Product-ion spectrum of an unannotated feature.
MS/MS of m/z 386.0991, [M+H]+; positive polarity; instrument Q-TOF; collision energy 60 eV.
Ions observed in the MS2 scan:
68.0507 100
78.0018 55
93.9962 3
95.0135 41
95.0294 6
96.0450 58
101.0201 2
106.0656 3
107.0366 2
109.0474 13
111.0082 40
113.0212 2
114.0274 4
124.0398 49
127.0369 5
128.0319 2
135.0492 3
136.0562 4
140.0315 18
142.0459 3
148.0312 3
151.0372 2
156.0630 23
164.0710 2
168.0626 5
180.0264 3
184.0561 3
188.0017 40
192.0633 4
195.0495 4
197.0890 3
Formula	C16H17F2N3O4S
Smiles	CNS(=O)(=O)c1ccc(C(=O)N2CCN(c3cc(F)ccc3F)CC2)o1
